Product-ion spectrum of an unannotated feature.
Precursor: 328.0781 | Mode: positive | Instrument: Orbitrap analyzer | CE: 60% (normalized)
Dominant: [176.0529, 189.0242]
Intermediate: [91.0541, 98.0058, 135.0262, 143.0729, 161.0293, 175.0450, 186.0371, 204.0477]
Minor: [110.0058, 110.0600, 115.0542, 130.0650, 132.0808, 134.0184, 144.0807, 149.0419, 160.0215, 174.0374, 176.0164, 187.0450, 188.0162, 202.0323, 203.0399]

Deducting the [M+H]+ adduct from the precursor gives 328.0781 - 1.0073 = 327.0708 Da.
formula_candidates=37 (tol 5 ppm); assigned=C13H17N3O3S2; error=-0.9 ppm; rdbe=7
Peak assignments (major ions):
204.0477 C11H10NOS+, loss of C2H8N2O2S
202.0323 C11H8NOS+, loss of C2H10N2O2S
189.0242 C10H7NOS+, loss of C3H11N2O2S
186.0371 C11H8NS+, loss of C2H10N2O3S
176.0529 C10H10NS+, loss of C3H8N2O3S
175.0450 C10H9NS+, loss of C3H9N2O3S
161.0293 C9H7NS+, loss of C4H11N2O3S
160.0215 C9H6NS+, loss of C4H12N2O3S
98.0058 C4H4NS+, loss of C9H14N2O3S
Fragments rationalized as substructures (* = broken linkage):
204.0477 *C(=O)c1ccsc1-n1c(C)ccc1C
202.0323 *C(=O)c1ccsc1-n1c(C)ccc1C
176.0529 *c1ccsc1-n1c(C)ccc1C
175.0450 *c1ccsc1-n1c(C)ccc1C
These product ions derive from Cc1ccc(C)n1-c1sccc1C(=O)NCCS(N)(=O)=O, molecular formula C13H17N3O3S2.
Some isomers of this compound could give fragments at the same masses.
